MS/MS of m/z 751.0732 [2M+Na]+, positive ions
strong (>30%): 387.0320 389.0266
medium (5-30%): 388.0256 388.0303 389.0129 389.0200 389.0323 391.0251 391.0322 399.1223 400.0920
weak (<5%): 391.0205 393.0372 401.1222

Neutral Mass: 364.0415
Formula: C14H18Cl2N2O3S
Precursor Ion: C28H36Cl4N4NaO6S2+
Instrument: Bruker timsTOF Pro 2
Collision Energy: 60 eV
Ccs: 260.0
